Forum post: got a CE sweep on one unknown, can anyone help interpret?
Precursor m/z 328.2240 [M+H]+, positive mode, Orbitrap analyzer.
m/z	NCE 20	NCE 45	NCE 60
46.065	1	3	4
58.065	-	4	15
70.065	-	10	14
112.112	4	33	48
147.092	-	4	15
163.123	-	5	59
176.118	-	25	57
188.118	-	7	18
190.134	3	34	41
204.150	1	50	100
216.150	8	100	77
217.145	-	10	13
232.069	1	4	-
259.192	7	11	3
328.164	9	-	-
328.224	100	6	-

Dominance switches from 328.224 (C17H26N7+) to 204.150 (C12H18N3+) across the collision energy range.
Major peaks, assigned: 259.192 C15H23N4+, 217.145 C12H17N4+, 216.150 C13H18N3+, 204.150 C12H18N3+, 190.134 C11H16N3+, 188.118 C11H14N3+, 176.118 C10H14N3+, 147.092 C9H11N2+. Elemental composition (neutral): C17H25N7. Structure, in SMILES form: Cc1nc(C2CC2)nc(N2CCN(CCn3ccnn3)CC2)c1C.
